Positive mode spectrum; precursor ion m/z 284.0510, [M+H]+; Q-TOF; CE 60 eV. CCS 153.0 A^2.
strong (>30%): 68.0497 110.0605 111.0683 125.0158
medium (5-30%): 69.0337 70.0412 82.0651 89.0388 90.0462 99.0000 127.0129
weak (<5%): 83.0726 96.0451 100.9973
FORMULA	C13H14ClNO2S
GROUPS	benzene ring; aryl chloride
SMILES	Cc1nc(CS(=O)Cc2ccc(Cl)cc2)oc1C
